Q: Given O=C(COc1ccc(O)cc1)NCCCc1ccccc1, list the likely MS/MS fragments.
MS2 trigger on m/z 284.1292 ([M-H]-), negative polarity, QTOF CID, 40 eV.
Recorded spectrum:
108.022 (97%)
122.037 (100%)
123.045 (53%)
149.023 (5%)
